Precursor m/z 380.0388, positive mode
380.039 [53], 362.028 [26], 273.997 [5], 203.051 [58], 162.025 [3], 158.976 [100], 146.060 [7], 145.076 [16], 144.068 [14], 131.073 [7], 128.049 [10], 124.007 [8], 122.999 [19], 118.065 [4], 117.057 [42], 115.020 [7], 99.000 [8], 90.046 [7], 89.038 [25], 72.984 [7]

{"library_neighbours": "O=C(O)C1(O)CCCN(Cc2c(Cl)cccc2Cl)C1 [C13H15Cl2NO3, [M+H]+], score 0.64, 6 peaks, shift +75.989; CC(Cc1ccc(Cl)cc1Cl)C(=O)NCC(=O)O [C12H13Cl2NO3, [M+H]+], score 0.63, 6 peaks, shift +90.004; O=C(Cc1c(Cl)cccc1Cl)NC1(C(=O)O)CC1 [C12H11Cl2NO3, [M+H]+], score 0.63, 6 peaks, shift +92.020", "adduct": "[M+H]+", "neutral_mass": "379.0313", "formula": "C17H15Cl2N3OS", "precursor_ion": "C17H16Cl2N3OS+", "smiles": "Cn1c(SCc2c(Cl)cccc2Cl)nnc1C(O)c1ccccc1", "instrument": "Orbitrap ID-X, MSn scans merged into one pseudo-MS2", "collision_energy": "NCE 20/30/40/60 merged"}
